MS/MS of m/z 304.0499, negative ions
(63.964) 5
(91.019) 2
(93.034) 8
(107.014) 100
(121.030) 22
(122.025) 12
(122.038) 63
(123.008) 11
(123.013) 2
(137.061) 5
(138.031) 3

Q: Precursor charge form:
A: [M-H]-
Q: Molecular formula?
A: C11H15NO7S
Q: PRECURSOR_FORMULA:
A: C11H14NO7S-
Q: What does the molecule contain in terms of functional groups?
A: carboxylic acid, alcohol, methoxy, sulfonamide, benzene ring
Q: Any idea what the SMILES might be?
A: COc1ccc(S(=O)(=O)NC(CO)C(=O)O)cc1OC
Q: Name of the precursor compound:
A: 2-(3,4-dimethoxybenzenesulfonamido)-3-hydroxypropanoic acid
Q: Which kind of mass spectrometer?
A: Bruker timsTOF Pro 2
Q: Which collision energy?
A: 60 eV
Q: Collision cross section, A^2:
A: 163.8
